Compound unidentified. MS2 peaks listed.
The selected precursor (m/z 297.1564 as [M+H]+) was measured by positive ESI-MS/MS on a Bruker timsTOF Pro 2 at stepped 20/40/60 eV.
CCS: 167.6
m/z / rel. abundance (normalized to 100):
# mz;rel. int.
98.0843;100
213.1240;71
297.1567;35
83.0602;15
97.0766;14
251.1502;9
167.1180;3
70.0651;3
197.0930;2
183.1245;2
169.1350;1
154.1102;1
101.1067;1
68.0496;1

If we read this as [M+H]+, the neutral should be 297.1564 - 1.0073 = 296.1491 Da.
Tolerance 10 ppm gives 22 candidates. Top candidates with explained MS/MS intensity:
C13H20N4O4 +2.3 ppm, 100%
C11H17FN8O -6.1 ppm, 100%
C13H20F4N2O -6.9 ppm, 100%
C12H23F2N2O2P +8.8 ppm, 99%
C8H18F2N8O2 -10.0 ppm, 98%
Rather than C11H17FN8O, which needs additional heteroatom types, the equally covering C13H20N4O4 is selected (+2.3 ppm, RDBE 6).
Fragment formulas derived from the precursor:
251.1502 C12H19N4O2+, loss of formic acid (or H2O + CO) (CH2O2)
213.1240 C10H17N2O3+, loss of C3H4N2O
167.1180 C9H15N2O+, loss of C4H6N2O3
98.0843 C5H10N2+, loss of C8H11N2O4
97.0766 C5H9N2+, loss of C8H12N2O4
83.0602 C4H7N2+, loss of C9H14N2O4
Fragment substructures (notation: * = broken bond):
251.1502 *C1(N2CCN(Cc3noc(C)n3)CC2)CCOC1
213.1240 *CN1CCN(C2(C(=O)O)CCOC2)CC1
167.1180 *CN1CCN(C2(*)CCOC2)CC1
98.0843 *CN1CCN(*)CC1
Our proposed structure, Cc1nc(CN2CCN(C3(C(=O)O)CCOC3)CC2)no1, matches the formula C13H20N4O4.
Isomeric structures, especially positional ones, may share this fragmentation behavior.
